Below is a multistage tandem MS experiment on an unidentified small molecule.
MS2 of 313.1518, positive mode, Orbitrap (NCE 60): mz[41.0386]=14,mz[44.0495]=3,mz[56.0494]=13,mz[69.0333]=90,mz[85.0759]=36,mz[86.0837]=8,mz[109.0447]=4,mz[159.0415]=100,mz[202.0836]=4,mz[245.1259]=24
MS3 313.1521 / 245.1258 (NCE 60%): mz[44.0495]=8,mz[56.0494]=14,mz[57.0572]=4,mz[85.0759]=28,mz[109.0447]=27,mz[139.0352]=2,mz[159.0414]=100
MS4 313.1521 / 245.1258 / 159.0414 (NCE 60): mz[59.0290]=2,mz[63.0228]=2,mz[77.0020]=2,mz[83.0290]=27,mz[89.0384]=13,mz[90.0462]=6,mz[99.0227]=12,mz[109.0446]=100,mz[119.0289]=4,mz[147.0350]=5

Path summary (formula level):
C16H20F3N2O+, minus C4H4O gives C12H16F3N2+, minus C4H10N2 gives C8H6F3+
1. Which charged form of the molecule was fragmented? [M+H]+
2. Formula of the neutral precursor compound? C16H19F3N2O
3. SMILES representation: O=C(C1CC1)N1CCN(Cc2ccc(C(F)(F)F)cc2)CC1
